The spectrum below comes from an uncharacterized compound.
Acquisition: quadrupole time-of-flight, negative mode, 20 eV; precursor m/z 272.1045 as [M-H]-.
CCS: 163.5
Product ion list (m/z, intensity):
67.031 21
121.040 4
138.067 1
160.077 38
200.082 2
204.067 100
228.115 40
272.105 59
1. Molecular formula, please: C14H15N3O3
2. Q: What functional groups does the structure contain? carboxylic acid, amide, benzene ring, pyrazole
3. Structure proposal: O=C(CCn1cccn1)NCc1cccc(C(=O)O)c1
4. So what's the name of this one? 3-{[3-(1H-pyrazol-1-yl)propanamido]methyl}benzoic acid
